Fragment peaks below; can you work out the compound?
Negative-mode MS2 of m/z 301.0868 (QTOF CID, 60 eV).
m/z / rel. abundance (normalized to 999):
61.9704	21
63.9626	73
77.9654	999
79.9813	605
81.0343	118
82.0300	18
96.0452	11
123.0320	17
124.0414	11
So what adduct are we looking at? [M-H]-
Composition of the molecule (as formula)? C12H18N2O5S
Candidate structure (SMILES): Cc1oc(S(N)(=O)=O)cc1C(=O)NC1(C)CCCOC1
